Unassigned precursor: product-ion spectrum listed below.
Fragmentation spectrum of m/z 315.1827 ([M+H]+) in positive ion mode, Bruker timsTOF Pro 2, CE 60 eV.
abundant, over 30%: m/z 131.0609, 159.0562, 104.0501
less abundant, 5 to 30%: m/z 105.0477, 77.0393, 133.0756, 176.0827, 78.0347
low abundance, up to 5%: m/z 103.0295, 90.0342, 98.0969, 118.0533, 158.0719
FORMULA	C17H22N4O2
RDBE	9
GROUPS	amide; pyridine; piperidine; imidazole
SMILES	C(=O)(NCC1CCN(C(C)=O)CC1)c1ccn2c(C)cnc2c1
